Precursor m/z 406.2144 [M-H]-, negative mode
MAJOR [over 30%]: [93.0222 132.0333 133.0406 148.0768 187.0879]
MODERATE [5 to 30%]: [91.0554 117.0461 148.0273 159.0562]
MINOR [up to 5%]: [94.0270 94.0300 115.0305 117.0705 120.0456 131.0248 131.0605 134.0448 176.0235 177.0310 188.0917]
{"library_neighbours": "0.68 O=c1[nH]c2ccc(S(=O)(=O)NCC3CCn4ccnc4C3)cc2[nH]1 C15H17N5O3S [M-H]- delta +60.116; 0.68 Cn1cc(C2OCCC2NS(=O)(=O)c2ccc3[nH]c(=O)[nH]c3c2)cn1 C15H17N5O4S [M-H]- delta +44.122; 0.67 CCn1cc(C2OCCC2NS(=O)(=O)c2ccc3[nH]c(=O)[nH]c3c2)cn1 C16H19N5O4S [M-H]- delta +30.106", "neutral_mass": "407.2209", "candidate_formulas": "C17H29N9OS (+0.2 ppm), C24H29N3O3 (+1.9 ppm), C21H31ClFN5 (-8.7 ppm); 63 CHNOPSFCl formulas within 10 ppm", "formula": "C24H29N3O3", "fragments": "187.0879 C11H11N2O-; 159.0562 C9H7N2O-; 148.0768 C9H10NO-; 148.0273 C7H4N2O2-; 133.0406 C7H5N2O-; 132.0333 C7H4N2O-; 93.0222 C5H3NO-; 91.0554 C7H7-", "smiles": "O=C(NCC(=O)N1CCC(Cc2ccccc2)CC1)c1ccnc(OC2CCC2)c1", "name": "N-[2-(4-benzylpiperidin-1-yl)-2-oxoethyl]-2-cyclobutoxypyridine-4-carboxamide", "instrument": "Bruker timsTOF Pro 2", "collision_energy": "60 eV", "ccs": "208.7"}
